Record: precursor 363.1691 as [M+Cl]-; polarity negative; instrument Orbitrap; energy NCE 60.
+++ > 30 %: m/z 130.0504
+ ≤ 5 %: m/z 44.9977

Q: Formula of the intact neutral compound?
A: C16H28N2O5
Q: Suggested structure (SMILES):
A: CCCCOC1CC(NC(=O)N2CCOC(C(=O)O)C2)C1(C)C
